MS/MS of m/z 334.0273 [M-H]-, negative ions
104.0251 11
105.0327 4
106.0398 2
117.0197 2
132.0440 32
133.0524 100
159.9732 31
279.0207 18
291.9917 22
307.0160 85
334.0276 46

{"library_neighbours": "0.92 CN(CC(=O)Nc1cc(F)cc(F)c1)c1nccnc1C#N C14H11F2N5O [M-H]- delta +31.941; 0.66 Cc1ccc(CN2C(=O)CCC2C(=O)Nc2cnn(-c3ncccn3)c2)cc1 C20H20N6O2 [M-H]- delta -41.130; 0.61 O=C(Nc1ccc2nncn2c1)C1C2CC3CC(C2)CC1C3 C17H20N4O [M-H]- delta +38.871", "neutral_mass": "335.0341", "formula": "C14H11Cl2N5O", "smiles": "CN(CC(=O)Nc1ccc(Cl)c(Cl)c1)c1nccnc1C#N", "instrument": "Bruker timsTOF Pro 2", "collision_energy": "20/40/60 eV combined", "ccs": "175.8"}
